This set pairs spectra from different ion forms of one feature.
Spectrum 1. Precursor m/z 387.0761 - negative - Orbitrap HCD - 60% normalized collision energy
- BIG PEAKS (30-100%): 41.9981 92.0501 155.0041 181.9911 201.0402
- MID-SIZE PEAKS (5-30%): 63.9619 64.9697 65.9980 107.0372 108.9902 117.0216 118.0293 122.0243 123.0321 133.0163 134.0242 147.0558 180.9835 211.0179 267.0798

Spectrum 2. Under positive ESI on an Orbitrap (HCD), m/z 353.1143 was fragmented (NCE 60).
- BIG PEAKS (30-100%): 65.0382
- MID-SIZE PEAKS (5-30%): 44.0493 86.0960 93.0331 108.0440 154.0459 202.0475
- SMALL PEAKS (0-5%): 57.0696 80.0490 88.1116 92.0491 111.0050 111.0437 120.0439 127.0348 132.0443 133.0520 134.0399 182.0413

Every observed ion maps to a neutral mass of 352.1067 from 387.0761 as [M+Cl]-; 352.1070 from 353.1143 as [M+H]+.
{"formula": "C14H19F3N2O3S", "fragments": "from the [M+Cl]- precursor, 181.9911 C7H4NO3S-, 108.9902 C3F3O-, 92.0501 C6H6N-, 64.9697 HO2S-, 41.9981 CNO-", "smiles": "CCCCN(C)S(=O)(=O)c1ccc(NC(=O)CC(F)(F)F)cc1"}
